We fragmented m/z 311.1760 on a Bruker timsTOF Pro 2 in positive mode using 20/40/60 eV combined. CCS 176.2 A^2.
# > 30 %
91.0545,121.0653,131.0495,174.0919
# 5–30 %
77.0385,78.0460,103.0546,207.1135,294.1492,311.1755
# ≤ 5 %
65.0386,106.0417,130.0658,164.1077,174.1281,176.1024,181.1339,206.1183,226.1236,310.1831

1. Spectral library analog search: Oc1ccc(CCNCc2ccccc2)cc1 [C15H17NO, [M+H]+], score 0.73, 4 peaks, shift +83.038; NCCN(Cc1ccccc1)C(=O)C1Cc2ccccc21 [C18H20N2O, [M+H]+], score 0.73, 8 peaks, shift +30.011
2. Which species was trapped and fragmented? [M+H]+
3. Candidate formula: C19H22N2O2
4. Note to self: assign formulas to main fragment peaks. 174.0919 C11H12NO+; 131.0495 C9H7O+; 121.0653 C8H9O+
5. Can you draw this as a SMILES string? COc1cccc(CN2CCNC(=O)CC2c2ccccc2)c1
